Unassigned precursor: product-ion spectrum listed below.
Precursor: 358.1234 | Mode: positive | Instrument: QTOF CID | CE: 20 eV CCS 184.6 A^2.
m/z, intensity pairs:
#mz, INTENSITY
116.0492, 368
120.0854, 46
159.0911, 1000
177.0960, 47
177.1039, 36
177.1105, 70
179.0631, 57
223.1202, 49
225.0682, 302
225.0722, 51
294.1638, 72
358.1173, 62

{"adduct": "[M+H]+", "formula": "C18H19N3O3S", "smiles": "C(C(=O)Nc1ccccc1C)N(C)S(=O)(=O)Cc1ccc(C#N)cc1"}
